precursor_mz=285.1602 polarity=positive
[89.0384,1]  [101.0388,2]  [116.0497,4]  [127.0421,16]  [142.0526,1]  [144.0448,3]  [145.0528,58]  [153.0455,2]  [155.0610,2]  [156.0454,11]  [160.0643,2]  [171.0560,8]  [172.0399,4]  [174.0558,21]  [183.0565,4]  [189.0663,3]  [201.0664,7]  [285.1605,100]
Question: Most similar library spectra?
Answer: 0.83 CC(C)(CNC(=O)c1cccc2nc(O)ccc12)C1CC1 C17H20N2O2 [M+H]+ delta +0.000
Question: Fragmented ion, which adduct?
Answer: [M+H]+
Question: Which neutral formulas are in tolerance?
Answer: C17H20N2O2 (+1.6 ppm), C14H21FN2O3 (-2.5 ppm), C15H25O3P (-4.3 ppm), C10H25FN4S2 (+8.6 ppm), C13H26ClFO3 (-8.9 ppm); 23 CHNOPSFCl formulas within 10 ppm
Question: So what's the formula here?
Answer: C17H20N2O2
Question: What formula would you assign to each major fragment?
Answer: 174.0558 C10H8NO2+, 171.0560 C10H7N2O+, 156.0454 C10H6NO+, 145.0528 C9H7NO+, 127.0421 C9H5N+
Question: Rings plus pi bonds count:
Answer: 9
Question: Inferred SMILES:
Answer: CC(C)(CNC(=O)c1cccc2cc(O)ncc12)C1CC1
Question: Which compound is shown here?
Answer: N-(2-cyclopropyl-2-methylpropyl)-3-hydroxyisoquinoline-8-carboxamide
Question: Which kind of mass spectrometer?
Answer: Bruker timsTOF Pro 2
Question: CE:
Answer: stepped 20/40/60 eV
Question: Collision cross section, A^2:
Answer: 174.9
